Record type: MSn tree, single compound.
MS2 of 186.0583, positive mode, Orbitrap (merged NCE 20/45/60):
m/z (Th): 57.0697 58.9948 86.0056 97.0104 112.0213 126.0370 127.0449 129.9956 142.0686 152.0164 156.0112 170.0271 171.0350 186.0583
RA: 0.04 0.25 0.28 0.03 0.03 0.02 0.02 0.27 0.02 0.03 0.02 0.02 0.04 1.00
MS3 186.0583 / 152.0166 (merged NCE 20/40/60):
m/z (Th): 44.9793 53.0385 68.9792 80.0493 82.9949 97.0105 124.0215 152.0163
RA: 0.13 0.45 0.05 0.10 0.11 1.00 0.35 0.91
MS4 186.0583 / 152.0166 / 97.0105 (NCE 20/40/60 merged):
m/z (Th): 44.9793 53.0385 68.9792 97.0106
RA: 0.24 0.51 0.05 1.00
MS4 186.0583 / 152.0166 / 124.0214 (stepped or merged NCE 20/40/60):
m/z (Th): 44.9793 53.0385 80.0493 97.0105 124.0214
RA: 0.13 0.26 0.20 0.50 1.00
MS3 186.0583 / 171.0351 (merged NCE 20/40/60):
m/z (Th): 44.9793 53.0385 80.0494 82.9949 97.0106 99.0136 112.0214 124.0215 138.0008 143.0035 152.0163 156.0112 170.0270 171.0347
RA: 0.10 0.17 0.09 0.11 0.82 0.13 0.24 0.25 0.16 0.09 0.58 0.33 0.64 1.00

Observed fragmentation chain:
C8H12NO2S+, minus CH6O gives C7H6NOS+, minus C2HNO gives C5H5S+
C8H12NO2S+, minus CH6O gives C7H6NOS+, minus CO gives C6H6NS+
C8H12NO2S+, minus CH3 gives C7H9NO2S+
Adduct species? [M+H]+
Top-ranked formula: C8H11NO2S
2D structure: CC(C)(C)c1ncsc1C(=O)O
Name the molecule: 4-tert-butyl-1,3-thiazole-5-carboxylic acid
